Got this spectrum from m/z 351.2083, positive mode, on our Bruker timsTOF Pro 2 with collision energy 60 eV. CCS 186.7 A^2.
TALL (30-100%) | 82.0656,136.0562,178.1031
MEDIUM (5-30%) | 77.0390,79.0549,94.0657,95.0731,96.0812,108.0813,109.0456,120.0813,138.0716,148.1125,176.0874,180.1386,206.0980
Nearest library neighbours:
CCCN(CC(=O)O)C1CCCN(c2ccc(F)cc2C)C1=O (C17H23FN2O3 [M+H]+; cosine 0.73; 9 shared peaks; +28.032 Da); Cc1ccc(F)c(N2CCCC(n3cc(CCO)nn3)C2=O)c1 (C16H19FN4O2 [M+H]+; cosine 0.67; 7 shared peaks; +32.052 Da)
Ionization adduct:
[M+H]+
Provide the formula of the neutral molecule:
C19H27FN2O3
Elemental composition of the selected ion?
C19H28FN2O3+
Annotate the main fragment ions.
178.1031 C11H13FN+, 136.0562 C8H7FN+, 82.0656 C5H8N+
Which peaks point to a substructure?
109.0456 = fluorobenzyl
Which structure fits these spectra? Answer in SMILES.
COCC1(O)CCN(C2CCCN(c3cc(C)ccc3F)C2=O)CC1
